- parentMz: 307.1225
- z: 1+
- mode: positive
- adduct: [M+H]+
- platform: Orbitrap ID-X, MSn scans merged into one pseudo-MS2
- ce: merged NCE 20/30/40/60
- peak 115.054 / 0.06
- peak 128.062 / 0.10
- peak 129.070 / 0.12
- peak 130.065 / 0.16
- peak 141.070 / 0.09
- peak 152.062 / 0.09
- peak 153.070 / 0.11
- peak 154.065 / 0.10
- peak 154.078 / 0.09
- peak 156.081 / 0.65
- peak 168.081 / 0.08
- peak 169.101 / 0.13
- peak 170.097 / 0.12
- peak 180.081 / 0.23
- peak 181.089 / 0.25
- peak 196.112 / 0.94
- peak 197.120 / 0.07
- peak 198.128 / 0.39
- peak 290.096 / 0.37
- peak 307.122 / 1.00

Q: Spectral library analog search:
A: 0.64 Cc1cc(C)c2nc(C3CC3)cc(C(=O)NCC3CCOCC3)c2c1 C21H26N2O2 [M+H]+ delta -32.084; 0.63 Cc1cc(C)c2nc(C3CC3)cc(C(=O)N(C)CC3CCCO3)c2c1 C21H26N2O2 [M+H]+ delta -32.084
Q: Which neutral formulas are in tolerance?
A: C14H18N4O2S (+0.6 ppm), C9H21F3N4S2 (-2.4 ppm), C13H22O6S (+4.9 ppm); 22 CHNOPSFCl formulas within 5 ppm
Q: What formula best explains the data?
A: C14H18N4O2S
Q: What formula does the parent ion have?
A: C14H19N4O2S+
Q: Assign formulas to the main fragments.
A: 290.096 C14H16N3O2S+, 129.070 C10H9+, 115.054 C9H7+
Q: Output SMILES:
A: NS(=O)(=O)CCc1cn(-c2cccc3c2CCCC3)nn1
